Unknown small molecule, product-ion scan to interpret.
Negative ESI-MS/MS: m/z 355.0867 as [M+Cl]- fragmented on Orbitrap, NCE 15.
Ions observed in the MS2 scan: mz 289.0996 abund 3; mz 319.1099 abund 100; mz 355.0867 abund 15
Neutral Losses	ClH (hydrogen chloride) to 319.1099
Formula	C16H17FN2O4
Smiles	COc1cn(CC(=O)NCc2ccc(F)cc2)c(CO)cc1=O
